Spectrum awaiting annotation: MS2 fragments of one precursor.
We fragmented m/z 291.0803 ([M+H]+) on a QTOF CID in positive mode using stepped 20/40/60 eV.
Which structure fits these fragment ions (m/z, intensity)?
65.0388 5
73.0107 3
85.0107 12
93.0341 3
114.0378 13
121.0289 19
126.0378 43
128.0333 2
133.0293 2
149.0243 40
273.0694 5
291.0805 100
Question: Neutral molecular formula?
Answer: C14H14N2O3S
Question: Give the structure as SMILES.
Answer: c1(C)nc(C)sc1CNC(=O)c1cccc(C(=O)O)c1
